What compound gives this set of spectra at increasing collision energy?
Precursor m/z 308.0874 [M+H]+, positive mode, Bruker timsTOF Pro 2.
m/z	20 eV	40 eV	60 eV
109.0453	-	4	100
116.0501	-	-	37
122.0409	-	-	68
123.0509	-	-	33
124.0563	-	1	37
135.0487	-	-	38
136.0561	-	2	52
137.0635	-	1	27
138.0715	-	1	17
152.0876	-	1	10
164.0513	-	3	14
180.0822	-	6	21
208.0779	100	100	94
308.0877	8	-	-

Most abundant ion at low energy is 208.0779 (C11H11FNO2+); at high energy it is 109.0453 (C7H6F+).
Formula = C14H14FN3O2S
Smiles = O=C(Nc1nccs1)c1ccc(N2CCOCC2)c(F)c1
